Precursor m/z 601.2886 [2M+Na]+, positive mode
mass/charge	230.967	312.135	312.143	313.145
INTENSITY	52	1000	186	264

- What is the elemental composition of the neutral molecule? C14H21F2NO3
- Instrument: Bruker timsTOF Pro 2
- CE: 60 eV
- CCS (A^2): 238.0
